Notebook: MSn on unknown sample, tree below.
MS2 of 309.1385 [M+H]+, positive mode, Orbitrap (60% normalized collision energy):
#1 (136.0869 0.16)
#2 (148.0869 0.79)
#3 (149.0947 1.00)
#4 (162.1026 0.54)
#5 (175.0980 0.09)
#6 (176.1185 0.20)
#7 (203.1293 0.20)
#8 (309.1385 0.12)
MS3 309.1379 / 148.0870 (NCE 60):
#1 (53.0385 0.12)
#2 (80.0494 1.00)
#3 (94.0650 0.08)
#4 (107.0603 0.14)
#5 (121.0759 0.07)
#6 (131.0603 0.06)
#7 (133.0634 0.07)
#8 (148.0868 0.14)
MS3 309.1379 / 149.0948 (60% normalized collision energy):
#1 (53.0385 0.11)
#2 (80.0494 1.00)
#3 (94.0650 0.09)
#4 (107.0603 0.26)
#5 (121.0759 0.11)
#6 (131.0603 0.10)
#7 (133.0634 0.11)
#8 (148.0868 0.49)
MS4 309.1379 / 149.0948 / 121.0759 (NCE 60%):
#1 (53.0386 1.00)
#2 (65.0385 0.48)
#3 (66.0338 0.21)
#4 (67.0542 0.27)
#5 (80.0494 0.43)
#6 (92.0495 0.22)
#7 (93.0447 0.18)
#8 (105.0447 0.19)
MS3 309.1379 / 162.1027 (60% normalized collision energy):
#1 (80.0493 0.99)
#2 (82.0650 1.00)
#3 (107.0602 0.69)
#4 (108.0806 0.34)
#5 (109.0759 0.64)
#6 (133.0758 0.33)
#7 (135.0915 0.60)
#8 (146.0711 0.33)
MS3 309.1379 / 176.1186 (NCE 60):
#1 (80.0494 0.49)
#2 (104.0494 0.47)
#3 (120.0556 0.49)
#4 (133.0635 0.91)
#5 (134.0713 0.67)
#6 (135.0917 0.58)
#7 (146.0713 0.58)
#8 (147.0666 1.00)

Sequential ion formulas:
C14H21N4O2S+, minus C6H11NO2S gives C8H10N3+
C14H21N4O2S+, minus C6H10NO2S gives C8H11N3+, minus CH2N gives C7H9N2+
C14H21N4O2S+, minus C5H9NO2S gives C9H12N3+
C14H21N4O2S+, minus C4H7NO2S gives C10H14N3+
{"formula": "C14H20N4O2S", "smiles": "O=S(=O)(C1CC1)N1CCN(c2ncnc3c2CCC3)CC1"}
